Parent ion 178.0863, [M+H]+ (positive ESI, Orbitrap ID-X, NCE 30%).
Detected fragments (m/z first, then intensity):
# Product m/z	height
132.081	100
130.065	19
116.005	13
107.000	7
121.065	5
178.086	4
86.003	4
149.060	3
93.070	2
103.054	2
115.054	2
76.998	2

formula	C10H11NO2
smiles	O=C(O)C1CNCc2ccccc21
